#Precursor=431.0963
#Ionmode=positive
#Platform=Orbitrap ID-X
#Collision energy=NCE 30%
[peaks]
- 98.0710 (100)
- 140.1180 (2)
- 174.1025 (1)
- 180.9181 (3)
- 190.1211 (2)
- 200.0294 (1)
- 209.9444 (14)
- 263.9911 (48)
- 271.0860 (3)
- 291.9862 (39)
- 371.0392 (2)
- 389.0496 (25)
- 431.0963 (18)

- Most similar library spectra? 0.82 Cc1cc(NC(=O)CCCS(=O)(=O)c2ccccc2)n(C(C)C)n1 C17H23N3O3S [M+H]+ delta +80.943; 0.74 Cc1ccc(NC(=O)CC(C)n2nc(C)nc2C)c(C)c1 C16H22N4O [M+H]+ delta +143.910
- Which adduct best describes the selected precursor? [M+H]+
- Molecule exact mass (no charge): 430.0900
- Formula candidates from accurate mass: C18H21ClF5O2P (+0.6 ppm), C24H16FN2O3P (+1.8 ppm), C17H23ClN4O3S2 (-2.3 ppm), C15H16F2N6O5S (+4.5 ppm); 164 CHNOPSFCl formulas within 5 ppm
- What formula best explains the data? C17H23ClN4O3S2
- Structure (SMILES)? C1CN(S(=O)(=O)c2ccc(Cl)s2)CCC1C(=O)Nc1cc(C)nn1C(C)C
